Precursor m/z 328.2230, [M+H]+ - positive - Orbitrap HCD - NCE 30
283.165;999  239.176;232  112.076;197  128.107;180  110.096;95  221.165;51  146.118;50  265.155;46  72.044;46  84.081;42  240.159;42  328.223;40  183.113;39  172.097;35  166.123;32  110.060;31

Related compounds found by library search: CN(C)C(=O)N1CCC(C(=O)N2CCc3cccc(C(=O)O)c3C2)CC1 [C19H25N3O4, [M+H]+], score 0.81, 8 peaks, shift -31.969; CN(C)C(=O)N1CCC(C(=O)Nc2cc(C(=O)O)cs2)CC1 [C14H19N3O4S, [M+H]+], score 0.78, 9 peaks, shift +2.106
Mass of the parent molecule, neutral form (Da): 327.2158
State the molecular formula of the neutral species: C16H29N3O4
Which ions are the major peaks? 283.165 C14H23N2O4+; 239.176 C13H23N2O2+; 128.107 C7H14NO+; 112.076 C6H10NO+; 110.096 C7H12N+
rdbe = 4
Structure, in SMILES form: CN(C)C(=O)N1CCC(C(=O)N2CC(CO)OC(C)(C)C2)CC1
